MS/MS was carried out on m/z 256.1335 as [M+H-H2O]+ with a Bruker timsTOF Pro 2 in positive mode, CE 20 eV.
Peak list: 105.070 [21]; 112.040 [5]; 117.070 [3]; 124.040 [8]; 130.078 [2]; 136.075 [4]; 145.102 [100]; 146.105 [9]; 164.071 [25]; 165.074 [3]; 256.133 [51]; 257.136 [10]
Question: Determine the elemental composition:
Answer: C16H19NO3
Question: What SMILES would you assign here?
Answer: Cc1ccccc1C1CCCN1C(=O)C1CC1C(=O)O
Question: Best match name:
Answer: 2-[2-(2-methylphenyl)pyrrolidine-1-carbonyl]cyclopropane-1-carboxylic acid
